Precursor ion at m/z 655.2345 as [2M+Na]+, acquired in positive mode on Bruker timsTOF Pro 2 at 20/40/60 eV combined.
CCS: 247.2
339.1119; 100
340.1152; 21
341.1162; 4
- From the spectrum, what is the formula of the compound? C17H17FN2O3
- Fragment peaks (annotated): 339.1119 C17H17FN2NaO3+
